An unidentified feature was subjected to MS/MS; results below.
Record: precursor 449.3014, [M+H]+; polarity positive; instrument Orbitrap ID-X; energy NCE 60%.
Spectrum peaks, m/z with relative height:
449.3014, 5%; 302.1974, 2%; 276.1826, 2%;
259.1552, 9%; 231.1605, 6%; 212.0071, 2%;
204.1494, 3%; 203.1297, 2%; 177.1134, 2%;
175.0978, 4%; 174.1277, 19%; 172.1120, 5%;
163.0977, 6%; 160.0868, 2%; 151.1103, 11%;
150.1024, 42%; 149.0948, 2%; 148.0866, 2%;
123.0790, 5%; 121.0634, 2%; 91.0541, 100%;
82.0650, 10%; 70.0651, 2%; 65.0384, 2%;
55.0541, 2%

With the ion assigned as [M+H]+, the free molecule has mass 449.3014 - 1.0073 = 448.2941.
Of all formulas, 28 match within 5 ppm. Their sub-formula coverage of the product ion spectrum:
C21H36F4N6 +0.8 ppm, 86%
C26H36N6O -2.1 ppm, 97%
C23H37FN6O2 -4.6 ppm, 98%
Tie-break: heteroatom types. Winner C26H36N6O (-2.1 ppm, RDBE 12); runner-up C23H37FN6O2 needs more element kinds.
Peak-by-peak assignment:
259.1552 C14H19N4O+, loss of C12H18N2
174.1277 C12H16N+, loss of C14H21N5O
163.0977 C8H11N4+, loss of C18H26N2O
151.1103 C8H13N3+, loss of C18H24N3O
150.1024 C8H12N3+, loss of C18H25N3O
91.0541 C7H7+, loss of C19H30N6O; benzyl/tropylium
82.0650 C5H8N+, loss of C21H29N5O
Compound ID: N-(1-BENZYLPIPERIDIN-4-YL)-1-[4-(PYRROLIDIN-1-YL)PYRIMIDIN-5-YL]PIPERIDINE-4-CARBOXAMIDE; molecular formula C26H36N6O; SMILES O=C(NC1CCN(Cc2ccccc2)CC1)C1CCN(c2cncnc2N2CCCC2)CC1
